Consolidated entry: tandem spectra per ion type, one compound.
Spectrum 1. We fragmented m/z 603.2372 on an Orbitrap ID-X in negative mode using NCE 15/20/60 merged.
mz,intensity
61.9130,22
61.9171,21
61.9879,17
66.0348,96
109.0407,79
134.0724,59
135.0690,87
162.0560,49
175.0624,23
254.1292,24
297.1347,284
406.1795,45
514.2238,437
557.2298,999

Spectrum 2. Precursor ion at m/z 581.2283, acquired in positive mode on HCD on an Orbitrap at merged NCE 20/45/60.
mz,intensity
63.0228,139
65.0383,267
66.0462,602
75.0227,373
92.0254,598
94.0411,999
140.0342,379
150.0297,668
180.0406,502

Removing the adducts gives 558.2390 from 603.2372 as [M+HCOO]-, 558.2391 from 581.2283 as [M+Na]+.
Deduce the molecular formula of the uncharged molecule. C30H31FN6O4. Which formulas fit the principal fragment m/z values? from the [M+Na]+ precursor, 75.0227 C6H3+. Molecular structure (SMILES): COc1c(C)cc(NC(=O)c2nn(Cc3ccc(F)cc3)c3c2CN(C(=O)c2ccc[nH]2)CC3(C)C(N)=O)cc1C.
